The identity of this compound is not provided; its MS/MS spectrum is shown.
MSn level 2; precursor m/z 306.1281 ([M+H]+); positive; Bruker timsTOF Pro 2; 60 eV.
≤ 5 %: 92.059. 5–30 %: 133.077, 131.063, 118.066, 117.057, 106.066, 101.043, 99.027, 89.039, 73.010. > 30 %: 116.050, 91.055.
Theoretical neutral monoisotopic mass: 305.1198
What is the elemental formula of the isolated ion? C15H20N3O2S+
Fragmentation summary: 133.077 C8H9N2+, 101.043 C5H9S+, 91.055 C7H7+, 89.039 C7H5+, 73.010 C3H5S+
What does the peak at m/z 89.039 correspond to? C7H5+
Precursor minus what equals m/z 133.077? C7H11NO2S
Formula: C15H19N3O2S
Equivalents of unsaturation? 8
Moieties: amide; thioether; benzene ring
Enter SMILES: NC(=O)C(CC)SC(C)c1nc(-c2ccccc2C)no1
